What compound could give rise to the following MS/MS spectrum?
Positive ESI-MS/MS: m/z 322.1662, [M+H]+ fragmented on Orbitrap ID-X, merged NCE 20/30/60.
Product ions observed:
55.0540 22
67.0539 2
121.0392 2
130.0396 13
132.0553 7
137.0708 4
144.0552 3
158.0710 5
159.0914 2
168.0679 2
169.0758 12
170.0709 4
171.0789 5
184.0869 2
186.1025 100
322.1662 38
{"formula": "C18H19N5O", "smiles": "N#Cc1ccncc1N1CCC(COc2ccc(C3CC3)nn2)C1"}
